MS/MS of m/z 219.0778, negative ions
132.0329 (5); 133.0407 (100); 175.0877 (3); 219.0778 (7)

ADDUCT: [M-H]-
CANDIDATE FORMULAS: C11H12N2O3 (+1.3 ppm), C9H14F2N2S (+2.3 ppm), C8H13FN2O4 (-3.9 ppm)
FORMULA: C11H12N2O3
FRAGMENTS: 175.0877 C10H11N2O-, 133.0407 C7H5N2O-, 132.0329 C7H4N2O-
GROUPS: carboxylic acid, benzene ring
SMILES: c1cccc2nc(NCCCC(=O)O)oc12
INSTRUMENT: Orbitrap ID-X, MSn scans merged into one pseudo-MS2
COLLISION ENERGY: stepped or merged NCE 20/30/40/60
